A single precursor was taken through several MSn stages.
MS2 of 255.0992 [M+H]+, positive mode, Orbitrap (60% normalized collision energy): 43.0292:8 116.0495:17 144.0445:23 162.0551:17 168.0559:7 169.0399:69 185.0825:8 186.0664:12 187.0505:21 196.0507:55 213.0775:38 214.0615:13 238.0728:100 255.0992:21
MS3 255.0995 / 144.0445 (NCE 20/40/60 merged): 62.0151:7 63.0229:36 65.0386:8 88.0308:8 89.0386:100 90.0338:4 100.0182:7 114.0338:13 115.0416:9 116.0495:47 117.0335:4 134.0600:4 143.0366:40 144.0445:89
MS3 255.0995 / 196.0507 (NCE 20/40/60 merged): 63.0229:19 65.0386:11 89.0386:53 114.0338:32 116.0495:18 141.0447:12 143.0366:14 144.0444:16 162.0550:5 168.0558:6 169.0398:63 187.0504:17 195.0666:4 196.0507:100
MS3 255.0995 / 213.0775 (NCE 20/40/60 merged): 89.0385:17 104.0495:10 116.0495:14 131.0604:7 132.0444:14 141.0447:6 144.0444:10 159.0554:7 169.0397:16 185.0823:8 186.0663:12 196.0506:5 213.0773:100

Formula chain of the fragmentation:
C12H11N6O+, minus CH2N2 gives C11H9N4O+
- Based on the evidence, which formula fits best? C12H10N6O
- Resolved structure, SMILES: Nc1nc(N)c2nc(-c3cccc(O)c3)cnc2n1
